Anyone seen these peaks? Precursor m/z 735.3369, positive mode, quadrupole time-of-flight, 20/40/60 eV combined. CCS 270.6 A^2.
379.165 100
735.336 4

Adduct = [2M+Na]+
Formula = C20H24N2O4
Precursor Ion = C40H48N4NaO8+
